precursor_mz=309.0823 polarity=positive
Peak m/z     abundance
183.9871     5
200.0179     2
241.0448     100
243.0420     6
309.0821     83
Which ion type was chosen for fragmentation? [M+H]+. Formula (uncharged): C13H13FN4O2S. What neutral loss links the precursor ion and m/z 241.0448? C3H4N2. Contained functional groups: nitrile, sulfonamide, benzene ring, pyrazole, aryl fluoride. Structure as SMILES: CN(CCn1cccn1)S(=O)(=O)c1cccc(F)c1C#N. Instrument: Bruker timsTOF Pro 2. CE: 20 eV. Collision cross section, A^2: 159.3.
